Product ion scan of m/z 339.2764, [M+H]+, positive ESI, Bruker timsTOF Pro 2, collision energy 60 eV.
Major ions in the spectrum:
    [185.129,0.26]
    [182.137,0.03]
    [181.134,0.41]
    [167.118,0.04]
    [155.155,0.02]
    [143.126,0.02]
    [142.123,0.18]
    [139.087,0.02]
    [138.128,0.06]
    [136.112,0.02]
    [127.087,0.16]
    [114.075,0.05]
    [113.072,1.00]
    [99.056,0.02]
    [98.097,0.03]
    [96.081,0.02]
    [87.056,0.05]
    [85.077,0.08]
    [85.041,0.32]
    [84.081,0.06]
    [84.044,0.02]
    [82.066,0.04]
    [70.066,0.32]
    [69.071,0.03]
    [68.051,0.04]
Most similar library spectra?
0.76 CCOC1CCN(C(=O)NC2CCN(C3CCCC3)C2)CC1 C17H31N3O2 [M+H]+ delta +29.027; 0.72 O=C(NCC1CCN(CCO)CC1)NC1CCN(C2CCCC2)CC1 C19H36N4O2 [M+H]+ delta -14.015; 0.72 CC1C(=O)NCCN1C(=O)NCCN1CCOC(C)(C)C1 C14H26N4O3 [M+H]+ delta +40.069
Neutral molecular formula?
C18H34N4O2
Interpreted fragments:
185.129 C9H17N2O2+; 181.134 C10H17N2O+; 113.072 C5H9N2O+; 85.041 C3H5N2O+; 70.066 C4H8N+
Motif-indicating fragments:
70.066 = pyrrolinium (proline/pyrrolidine immonium)
Calculate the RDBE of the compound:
4
Functional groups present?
tertiary amine, urea, morpholine, pyrrolidine
Deduced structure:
CC1CN(CCNC(=O)NC2CCN(C3CCCC3)C2)CC(C)O1
